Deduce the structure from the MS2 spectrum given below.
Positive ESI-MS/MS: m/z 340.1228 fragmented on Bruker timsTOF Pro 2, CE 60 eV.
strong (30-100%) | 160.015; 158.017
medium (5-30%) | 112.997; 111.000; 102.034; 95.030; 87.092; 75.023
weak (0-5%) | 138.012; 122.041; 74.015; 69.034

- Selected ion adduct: [M+H]+
- What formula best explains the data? C16H19ClFN3O2
- Structure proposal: O=C(CNc1c(F)cccc1Cl)N1CCN(C(=O)C2CC2)CC1
- Which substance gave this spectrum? 2-[(2-chloro-6-fluorophenyl)amino]-1-(4-cyclopropanecarbonylpiperazin-1-yl)ethan-1-one
